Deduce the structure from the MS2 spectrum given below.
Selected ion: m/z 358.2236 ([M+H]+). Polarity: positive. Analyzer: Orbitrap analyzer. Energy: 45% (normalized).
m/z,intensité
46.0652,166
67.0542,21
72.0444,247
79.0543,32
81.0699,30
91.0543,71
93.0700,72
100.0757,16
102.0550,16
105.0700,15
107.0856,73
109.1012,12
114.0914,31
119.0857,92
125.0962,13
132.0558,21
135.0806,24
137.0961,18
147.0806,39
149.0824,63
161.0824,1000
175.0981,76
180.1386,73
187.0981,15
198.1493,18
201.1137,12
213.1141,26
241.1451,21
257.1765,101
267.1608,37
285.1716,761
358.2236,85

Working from [M+H]+: M = 358.2236 - 1.0073 = 357.2163 Da.
Filtering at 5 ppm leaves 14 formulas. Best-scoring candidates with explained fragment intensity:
C19H27N5O2 -0.4 ppm, 100%
C10H29FN9O2P -0.7 ppm, 52%
C19H35NOS2 +0.9 ppm, 55%
C14H28ClN9 +2.0 ppm, 46%
Evidence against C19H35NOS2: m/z 161.0824 is matched only by C8H9N4+ from C19H27N5O2.
Chosen: C19H27N5O2. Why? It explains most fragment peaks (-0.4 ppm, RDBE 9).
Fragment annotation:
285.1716 C16H21N4O+, loss of C3H7NO
257.1765 C15H21N4+, loss of C4H7NO2
175.0981 C9H11N4+, loss of C10H17NO2
161.0824 C8H9N4+, loss of C11H19NO2
119.0857 C9H11+, loss of C10H17N5O2
72.0444 C3H6NO+, loss of C16H22N4O
46.0652 C2H8N+, loss of C17H20N4O2
Fragment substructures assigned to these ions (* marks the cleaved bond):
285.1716 *C1CCC(C2CCN(c3cc(C#N)nc(CC)n3)CC2)O1
257.1765 *CCC(*)C1CCN(c2cc(C#N)nc(CC)n2)CC1
72.0444 *C(=O)N(C)C
Structure: CCc1nc(C#N)cc(N2CCC(C3CCC(C(=O)N(C)C)O3)CC2)n1 (C19H27N5O2).
